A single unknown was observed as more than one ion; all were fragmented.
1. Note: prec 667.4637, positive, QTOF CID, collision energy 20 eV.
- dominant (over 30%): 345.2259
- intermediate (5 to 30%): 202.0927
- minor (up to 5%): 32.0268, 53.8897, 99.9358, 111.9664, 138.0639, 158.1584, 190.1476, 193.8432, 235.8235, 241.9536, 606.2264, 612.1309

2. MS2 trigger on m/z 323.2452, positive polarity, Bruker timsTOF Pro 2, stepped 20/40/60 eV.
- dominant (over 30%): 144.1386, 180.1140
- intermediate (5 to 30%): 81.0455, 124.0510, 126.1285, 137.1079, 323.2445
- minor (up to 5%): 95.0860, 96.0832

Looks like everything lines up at 322.2372 from 667.4637 as [2M+Na]+; 322.2379 from 323.2452 as [M+H]+ neutral.
Which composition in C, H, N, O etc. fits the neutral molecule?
C17H30N4O2
What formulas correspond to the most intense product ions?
from the [2M+Na]+ precursor, 345.2259 C17H30N4NaO2+
Deduced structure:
CC(C)Cn1ccnc1CNC(=O)N(C)CC1CCCCC1O
Name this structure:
1-[(2-hydroxycyclohexyl)methyl]-1-methyl-3-{[1-(2-methylpropyl)-1H-imidazol-2-yl]methyl}urea
